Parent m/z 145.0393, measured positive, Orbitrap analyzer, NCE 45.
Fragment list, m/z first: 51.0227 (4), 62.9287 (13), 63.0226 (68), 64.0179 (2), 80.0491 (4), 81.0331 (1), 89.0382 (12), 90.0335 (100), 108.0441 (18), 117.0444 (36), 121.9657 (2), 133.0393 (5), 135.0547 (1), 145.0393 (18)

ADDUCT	[M+H-H2O]+
NEUTRAL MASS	162.0429
FRAGMENTS	133.0393 C7H5N2O+, 117.0444 C7H5N2+
NEUTRAL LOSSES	CO (carbon monoxide) to 117.0444
FORMULA	C8H6N2O2
GROUPS	carboxylic acid
SMILES	O=C(O)c1ccc2cccnn12
